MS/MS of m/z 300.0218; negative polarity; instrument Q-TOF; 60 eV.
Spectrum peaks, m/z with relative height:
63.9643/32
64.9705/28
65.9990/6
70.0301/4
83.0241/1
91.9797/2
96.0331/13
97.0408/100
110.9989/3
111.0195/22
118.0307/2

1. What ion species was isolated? [M-H]-
2. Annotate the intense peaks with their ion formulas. 97.0408 C4H5N2O-; 64.9705 HO2S-; 63.9643 O2S-
3. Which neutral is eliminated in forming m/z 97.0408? C7H6ClNO2S
4. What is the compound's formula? C11H12ClN3O3S
5. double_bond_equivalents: 7
6. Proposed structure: Cc1onc(N)c1S(=O)(=O)NCc1ccccc1Cl
